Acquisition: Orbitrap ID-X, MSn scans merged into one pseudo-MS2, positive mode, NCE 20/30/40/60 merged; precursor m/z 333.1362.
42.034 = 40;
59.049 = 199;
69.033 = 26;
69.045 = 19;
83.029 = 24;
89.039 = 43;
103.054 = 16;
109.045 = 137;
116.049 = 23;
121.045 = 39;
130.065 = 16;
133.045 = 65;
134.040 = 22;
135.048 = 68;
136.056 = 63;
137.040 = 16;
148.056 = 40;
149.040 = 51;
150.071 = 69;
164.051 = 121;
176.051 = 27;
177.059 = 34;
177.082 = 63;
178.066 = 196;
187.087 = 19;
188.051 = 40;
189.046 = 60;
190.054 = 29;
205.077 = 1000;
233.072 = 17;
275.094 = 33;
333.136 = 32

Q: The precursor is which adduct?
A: [M+H]+
Q: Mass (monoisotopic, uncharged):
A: 332.1285
Q: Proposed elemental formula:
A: C16H17FN4O3
Q: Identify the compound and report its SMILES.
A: C(Oc1ccc(F)cc1-c1ccnn1C)c1nc(C(C)OC)no1
